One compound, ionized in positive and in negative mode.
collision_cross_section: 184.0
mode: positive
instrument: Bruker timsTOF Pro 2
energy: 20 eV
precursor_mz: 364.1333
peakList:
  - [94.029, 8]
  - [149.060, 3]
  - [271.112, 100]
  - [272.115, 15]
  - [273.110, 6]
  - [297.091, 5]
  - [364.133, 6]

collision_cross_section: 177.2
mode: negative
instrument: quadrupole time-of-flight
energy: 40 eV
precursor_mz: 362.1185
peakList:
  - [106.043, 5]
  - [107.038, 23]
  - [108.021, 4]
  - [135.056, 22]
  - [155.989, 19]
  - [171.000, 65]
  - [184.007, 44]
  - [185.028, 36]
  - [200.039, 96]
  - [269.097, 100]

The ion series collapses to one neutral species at 363.1260 from 364.1333 as [M+H]+; 363.1258 from 362.1185 as [M-H]-.
FORMULA	C17H21N3O4S
FRAGMENTS	from the [M+H]+ precursor, 297.091 C13H17N2O4S+; 271.112 C12H19N2O3S+; 94.029 C5H4NO+
SMILES	CCOc1ccc(S(=O)(=O)N2CCN(C(=O)c3ccc[nH]3)CC2)cc1
